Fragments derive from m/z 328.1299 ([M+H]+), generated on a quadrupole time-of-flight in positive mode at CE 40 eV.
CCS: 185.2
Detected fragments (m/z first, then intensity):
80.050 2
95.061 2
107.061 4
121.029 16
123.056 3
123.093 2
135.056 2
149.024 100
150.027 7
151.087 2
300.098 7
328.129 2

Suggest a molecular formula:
C17H17N3O4
Structure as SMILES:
CCn1cnc2c(c1=O)CCN(C(=O)c1ccc(C(=O)O)cc1)C2
What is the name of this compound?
4-{3-ethyl-4-oxo-3H,4H,5H,6H,7H,8H-pyrido[3,4-d]pyrimidine-7-carbonyl}benzoic acid
